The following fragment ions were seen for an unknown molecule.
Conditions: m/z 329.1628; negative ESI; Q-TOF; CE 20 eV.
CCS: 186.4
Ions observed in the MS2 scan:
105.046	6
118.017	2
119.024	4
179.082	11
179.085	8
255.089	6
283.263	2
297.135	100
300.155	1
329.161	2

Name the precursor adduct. [M-H]-. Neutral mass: 330.1692. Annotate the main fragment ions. 297.135 C16H17N4O2-; 255.089 C13H11N4O2-; 179.082 C9H11N2O2-; 119.024 C6H3N2O-; 105.046 C6H5N2-. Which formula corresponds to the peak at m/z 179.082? C9H11N2O2-. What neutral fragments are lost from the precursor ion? CH4O (methanol) to 297.135. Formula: C17H22N4O3. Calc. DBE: 9. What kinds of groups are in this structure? amide; methoxy; pyridine; pyrrolidine; imidazole. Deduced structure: COC1CC(c2ncc[nH]2)N(C(=O)c2ccc(OC(C)C)nc2)C1.
